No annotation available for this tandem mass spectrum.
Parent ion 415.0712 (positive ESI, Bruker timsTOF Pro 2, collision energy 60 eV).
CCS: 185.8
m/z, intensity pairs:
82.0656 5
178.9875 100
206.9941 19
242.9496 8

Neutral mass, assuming [M+H]+: 415.0712 - 1.0073 = 414.0639 Da.
formula_candidates=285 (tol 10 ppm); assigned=C15H18ClF3N2O4S; error=+2.7 ppm; rdbe=6
The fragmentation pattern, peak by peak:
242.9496 C7H3ClF3O2S+, loss of C8H16N2O2
178.9875 C7H3ClF3+, loss of C8H16N2O4S
82.0656 C5H8N+, loss of C10H11ClF3NO4S
Substructures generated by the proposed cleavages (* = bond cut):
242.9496 *S(=O)(=O)c1ccc(Cl)c(C(F)(F)F)c1
178.9875 *c1ccc(Cl)c(C(F)(F)F)c1
82.0656 *C1CCN(*)CC1
Record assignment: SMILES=CCONC(=O)C1CCN(S(=O)(=O)c2ccc(Cl)c(C(F)(F)F)c2)CC1; formula=C15H18ClF3N2O4S
